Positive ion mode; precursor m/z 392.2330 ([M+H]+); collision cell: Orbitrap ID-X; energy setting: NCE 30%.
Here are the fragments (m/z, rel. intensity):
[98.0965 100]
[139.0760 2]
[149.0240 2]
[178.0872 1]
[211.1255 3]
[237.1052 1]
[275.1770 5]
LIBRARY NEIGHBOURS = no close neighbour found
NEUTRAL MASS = 391.2260
CANDIDATE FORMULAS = C24H29N3O2 (-0.6 ppm), C17H29N9S (-2.4 ppm), C13H31F2N5O6 (+3.8 ppm), C13H32ClF2N7O2 (-4.3 ppm); 23 CHNOPSFCl formulas within 5 ppm
FORMULA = C24H29N3O2
PRECURSOR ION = C24H30N3O2+
FRAGMENTS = 98.0965 C6H12N+
SMILES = COc1ccc(C(CNC(=O)C2CCCCN2C)c2c[nH]c3ccccc23)cc1
